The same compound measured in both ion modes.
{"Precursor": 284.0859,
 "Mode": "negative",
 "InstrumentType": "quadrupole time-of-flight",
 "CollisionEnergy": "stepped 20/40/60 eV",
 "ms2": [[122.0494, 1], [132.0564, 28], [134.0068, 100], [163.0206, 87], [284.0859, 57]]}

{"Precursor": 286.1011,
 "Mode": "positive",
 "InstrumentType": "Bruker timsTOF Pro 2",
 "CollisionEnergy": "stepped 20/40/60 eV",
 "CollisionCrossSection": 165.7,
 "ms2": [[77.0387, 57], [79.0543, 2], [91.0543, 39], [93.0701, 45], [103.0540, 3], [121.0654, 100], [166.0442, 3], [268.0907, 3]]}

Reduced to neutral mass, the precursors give 285.0932 from 284.0859 as [M-H]-, 285.0938 from 286.1011 as [M+H]+.
Q: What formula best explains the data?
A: C15H15N3OS
Q: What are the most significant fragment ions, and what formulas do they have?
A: from the [M+H]+ precursor, 121.0654 C8H9O+; 103.0540 C8H7+; 93.0701 C7H9+; 91.0543 C7H7+; 77.0387 C6H5+
Q: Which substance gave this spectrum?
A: 3-({[4-(hydroxymethyl)phenyl]methyl}sulfanyl)-5,6-dimethylpyridazine-4-carbonitrile
Q: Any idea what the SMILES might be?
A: c1(C)c(C)nnc(SCc2ccc(CO)cc2)c1C#N
